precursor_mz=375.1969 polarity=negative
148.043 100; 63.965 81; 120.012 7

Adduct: [M+HCOO]-
Candidate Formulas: C16H27F5O (+1.5 ppm), C16H30N2O3S (+3.0 ppm), C13H29ClF2N4O (-3.3 ppm), C19H26F4 (+4.9 ppm); 23 CHNOPSFCl formulas within 10 ppm
Formula: C16H30N2O3S
Groups: sulfone; urea
Smiles: CC(CCC1CCCCC1)NC(=O)NCC1CCS(=O)(=O)C1
Instrument: Bruker timsTOF Pro 2
Collision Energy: 40 eV
Ccs: 194.6
